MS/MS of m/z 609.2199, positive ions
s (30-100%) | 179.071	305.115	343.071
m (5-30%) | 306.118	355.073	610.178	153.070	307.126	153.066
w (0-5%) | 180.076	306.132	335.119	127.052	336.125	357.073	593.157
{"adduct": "[2M+H]+", "formula": "C15H16N2O5", "precursor_ion": "C30H33N4O10+", "fragments": "179.071 C10H11O3+; 153.066 C7H9N2O2+; 127.052 C5H7N2O2+", "groups": "carboxylic acid, amide, benzene ring", "smiles": "Cc1ocnc1C(=O)NC(C)c1ccc(OCC(=O)O)cc1", "name": "2-(4-{1-[(5-methyl-1,3-oxazol-4-yl)formamido]ethyl}phenoxy)acetic acid", "instrument": "Bruker timsTOF Pro 2", "collision_energy": "20 eV", "ccs": "225.8"}
